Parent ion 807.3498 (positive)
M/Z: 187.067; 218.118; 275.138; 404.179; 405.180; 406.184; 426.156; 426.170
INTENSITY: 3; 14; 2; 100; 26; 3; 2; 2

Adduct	[2M+H]+
Neutral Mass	403.1707
Formula	C21H23F2N3O3
Smiles	CC(C)(C)c1ccc(C(=O)NCC(=O)NCC(=O)Nc2ccc(F)c(F)c2)cc1
Instrument	Bruker timsTOF Pro 2
Collision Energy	20 eV
Ccs	279.1
